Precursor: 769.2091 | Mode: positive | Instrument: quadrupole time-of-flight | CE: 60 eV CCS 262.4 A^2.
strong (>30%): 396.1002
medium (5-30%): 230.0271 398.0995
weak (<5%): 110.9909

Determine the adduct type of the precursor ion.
[2M+Na]+
Identify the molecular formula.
C18H19N3O4S
